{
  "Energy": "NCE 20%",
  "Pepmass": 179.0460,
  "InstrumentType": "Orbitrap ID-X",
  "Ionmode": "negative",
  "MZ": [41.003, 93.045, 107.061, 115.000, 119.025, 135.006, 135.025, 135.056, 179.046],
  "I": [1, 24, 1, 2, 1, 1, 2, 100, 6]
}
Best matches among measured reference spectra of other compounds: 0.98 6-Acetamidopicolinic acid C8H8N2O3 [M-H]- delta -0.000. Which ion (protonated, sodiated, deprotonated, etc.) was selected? [M-H]-. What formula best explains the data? C8H8N2O3. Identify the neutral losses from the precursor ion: CO2 (carbon dioxide) to 135.056. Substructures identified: carboxylic acid; amide; pyridine. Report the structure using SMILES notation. n1cc(NC(C)=O)ccc1C(=O)O.
